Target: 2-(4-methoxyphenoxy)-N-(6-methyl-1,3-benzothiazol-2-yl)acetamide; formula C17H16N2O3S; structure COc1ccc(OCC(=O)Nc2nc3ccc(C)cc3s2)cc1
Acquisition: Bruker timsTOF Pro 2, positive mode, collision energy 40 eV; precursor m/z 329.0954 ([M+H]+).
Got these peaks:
m_z = [164.041, 177.049, 150.038, 191.028, 137.060, 109.065, 163.037, 107.050, 77.039, 166.037]
height = [1000, 667, 240, 183, 136, 119, 115, 102, 81, 65]
assignment = ["C8H8N2S+", "C9H9N2S+", "C8H8NS+", "C9H7N2OS+", "C8H9O2+", "C7H9O+", "", "C7H7O+", "C6H5+", ""]
